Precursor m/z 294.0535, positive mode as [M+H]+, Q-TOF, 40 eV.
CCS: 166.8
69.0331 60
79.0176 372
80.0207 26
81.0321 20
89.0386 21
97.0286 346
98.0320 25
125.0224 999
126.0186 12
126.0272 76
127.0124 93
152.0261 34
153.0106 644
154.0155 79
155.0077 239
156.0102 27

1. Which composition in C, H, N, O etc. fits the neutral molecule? C14H12ClNO4
2. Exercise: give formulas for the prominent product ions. 153.0106 C8H6ClO+; 125.0224 C6H5O3+; 97.0286 C5H5O2+; 79.0176 C5H3O+; 69.0331 C4H5O+
3. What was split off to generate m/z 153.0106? C6H7NO3
4. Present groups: carboxylic acid; amide; benzene ring; furan; aryl chloride
5. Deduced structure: Cc1cc(Cl)ccc1C(=O)NCc1ccc(C(=O)O)o1
6. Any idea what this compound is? 5-{[(4-chloro-2-methylphenyl)formamido]methyl}furan-2-carboxylic acid
